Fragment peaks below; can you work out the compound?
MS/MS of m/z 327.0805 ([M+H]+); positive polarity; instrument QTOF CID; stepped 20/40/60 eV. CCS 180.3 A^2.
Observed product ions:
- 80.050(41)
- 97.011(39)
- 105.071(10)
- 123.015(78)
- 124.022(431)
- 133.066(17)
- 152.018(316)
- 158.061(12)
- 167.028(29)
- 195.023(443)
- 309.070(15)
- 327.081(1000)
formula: C17H14N2O3S
smiles: O=C(NC1c2ccccc2CC1O)c1cnc(-c2ccco2)s1
